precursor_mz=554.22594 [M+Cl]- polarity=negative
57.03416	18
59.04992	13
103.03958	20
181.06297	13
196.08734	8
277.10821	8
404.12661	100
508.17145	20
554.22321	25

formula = C25H32F3N7O2
precursor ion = C25H32ClF3N7O2-
rdbe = 12
class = Piperidines / Phenylpiperidines
smiles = CC(=O)N1CCN(CCOc2ccc(C3CCN(C4=Nn5c(nnc5C(F)(F)F)CC4)CC3)cc2)CC1
instrument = Orbitrap ID-X, MSn scans merged into one pseudo-MS2
collision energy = merged NCE 15/20/40/60
